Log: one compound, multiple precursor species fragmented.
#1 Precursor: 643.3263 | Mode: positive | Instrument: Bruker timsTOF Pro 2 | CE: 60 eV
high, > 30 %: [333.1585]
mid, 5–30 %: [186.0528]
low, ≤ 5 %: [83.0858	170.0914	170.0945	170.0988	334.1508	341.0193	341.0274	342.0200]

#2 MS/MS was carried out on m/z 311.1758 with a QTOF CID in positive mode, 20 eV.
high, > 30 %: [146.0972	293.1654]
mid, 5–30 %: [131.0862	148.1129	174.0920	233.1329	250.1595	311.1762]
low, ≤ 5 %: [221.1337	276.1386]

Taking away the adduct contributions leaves 310.1685 from 643.3263 as [2M+Na]+; 310.1685 from 311.1758 as [M+H]+.
Formula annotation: C19H22N2O2. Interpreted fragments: from the [2M+Na]+ precursor, 333.1585 C19H22N2NaO2+; 186.0528 C9H9NNaO2+. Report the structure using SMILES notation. CC1Cc2ccccc2CN1C(=O)NCc1cccc(CO)c1.
